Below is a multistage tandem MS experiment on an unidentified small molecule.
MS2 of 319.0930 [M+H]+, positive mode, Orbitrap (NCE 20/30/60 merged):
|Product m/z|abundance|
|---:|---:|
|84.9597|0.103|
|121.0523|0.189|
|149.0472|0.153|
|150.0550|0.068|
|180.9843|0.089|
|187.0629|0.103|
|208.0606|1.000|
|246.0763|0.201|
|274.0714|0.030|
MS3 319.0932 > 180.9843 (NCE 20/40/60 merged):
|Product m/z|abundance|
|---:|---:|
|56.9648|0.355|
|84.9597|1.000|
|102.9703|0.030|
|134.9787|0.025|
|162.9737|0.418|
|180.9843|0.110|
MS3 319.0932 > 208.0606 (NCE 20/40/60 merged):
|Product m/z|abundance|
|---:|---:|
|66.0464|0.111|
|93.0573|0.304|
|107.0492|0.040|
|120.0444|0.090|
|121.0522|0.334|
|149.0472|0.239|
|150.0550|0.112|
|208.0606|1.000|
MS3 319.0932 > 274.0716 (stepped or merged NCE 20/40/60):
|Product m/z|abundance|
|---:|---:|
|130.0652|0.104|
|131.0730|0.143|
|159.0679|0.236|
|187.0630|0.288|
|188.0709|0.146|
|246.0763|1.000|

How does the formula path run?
C15H15N2O6+ -(C5H5NO2)-> C10H10NO4+
C15H15N2O6+ -(CH3NO)-> C14H12NO5+
Q: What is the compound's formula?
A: C15H14N2O6
Q: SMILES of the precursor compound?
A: O=C(O)COc1cccc2c1CN(C1CCC(=O)NC1=O)C2=O
